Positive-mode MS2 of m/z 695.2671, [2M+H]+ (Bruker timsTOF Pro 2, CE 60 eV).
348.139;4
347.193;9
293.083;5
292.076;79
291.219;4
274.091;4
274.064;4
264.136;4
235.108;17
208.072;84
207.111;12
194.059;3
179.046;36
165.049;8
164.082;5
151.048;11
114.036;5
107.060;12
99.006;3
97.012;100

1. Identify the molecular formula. C17H21N3O3S
2. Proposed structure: CC(C)(C)n1cc(C2C(C(=O)O)CC(=O)N2Cc2ccsc2)cn1
3. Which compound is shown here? 2-(1-tert-butyl-1H-pyrazol-4-yl)-5-oxo-1-[(thiophen-3-yl)methyl]pyrrolidine-3-carboxylic acid
